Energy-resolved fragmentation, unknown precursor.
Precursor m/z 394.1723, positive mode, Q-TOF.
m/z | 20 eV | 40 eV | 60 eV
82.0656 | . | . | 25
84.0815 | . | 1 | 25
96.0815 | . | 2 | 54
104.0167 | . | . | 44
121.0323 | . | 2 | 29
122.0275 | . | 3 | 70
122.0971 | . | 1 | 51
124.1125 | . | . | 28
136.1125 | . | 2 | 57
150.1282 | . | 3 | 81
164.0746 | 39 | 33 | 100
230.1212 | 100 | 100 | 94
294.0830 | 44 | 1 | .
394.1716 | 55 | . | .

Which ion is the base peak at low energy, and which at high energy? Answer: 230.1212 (C11H20NO2S+) and 164.0746 (C6H14NO2S+), respectively.
ADDUCT: [M+H]+
FRAGMENTS: 294.0830 C11H20NO4S2+; 230.1212 C11H20NO2S+; 164.0746 C6H14NO2S+; 150.1282 C10H16N+; 136.1125 C9H14N+; 124.1125 C8H14N+; 122.0971 C8H12N+; 122.0275 C3H8NO2S+
FORMULA: C17H31NO5S2
SMILES: CC(C)C(C(=O)N1CCC(C)S(=O)(=O)CC1)S(=O)(=O)C1CCCCC1
